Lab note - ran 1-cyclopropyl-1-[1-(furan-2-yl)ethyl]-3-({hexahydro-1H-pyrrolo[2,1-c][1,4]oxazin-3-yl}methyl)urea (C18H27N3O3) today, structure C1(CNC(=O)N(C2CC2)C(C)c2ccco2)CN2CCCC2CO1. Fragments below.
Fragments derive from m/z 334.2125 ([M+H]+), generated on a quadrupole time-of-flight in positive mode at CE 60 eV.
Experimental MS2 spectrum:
65.0390:58 67.0545:167 84.0808:71 95.0494:999 96.0807:83 98.0966:88 110.0960:28 114.0914:102 122.0968:55 138.0914:74 140.1068:138 183.1128:108
Ion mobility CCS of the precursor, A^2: 181.2
